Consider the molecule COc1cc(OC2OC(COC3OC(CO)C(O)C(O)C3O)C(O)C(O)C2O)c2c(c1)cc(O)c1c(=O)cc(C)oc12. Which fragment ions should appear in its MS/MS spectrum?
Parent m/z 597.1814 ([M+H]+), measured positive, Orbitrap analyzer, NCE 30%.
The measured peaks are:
85.0281 : 3 = C4H5O2+, 273.0760 : 100 = C15H13O5+, 435.1288 : 19 = C21H23O10+
